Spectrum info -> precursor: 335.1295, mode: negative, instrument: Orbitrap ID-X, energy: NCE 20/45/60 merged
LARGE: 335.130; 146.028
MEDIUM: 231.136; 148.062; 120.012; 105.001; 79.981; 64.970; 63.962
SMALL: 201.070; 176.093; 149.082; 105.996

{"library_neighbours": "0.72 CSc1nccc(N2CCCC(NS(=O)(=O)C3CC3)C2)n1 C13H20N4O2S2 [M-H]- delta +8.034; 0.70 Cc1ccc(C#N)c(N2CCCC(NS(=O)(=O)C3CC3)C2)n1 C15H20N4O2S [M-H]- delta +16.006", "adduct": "[M-H]-", "candidate_formulas": "C14H20N6O2S (-0.2 ppm), C14H26ClN2O3P (-0.5 ppm), C12H22FN4O4P (+1.5 ppm), C18H21FO5 (-1.6 ppm), C9H23F2N4O5P (-1.9 ppm); 30 CHNOPSFCl formulas within 5 ppm", "formula": "C14H20N6O2S", "fragments": "148.062 C6H6N5-, 146.028 C5H8NO2S-, 120.012 C3H6NO2S-", "groups": "sulfonamide, piperidine, pyrazole, pyrimidine", "smiles": "Cn1ncc2c(N3CCC(NS(=O)(=O)C4CC4)CC3)ncnc21"}
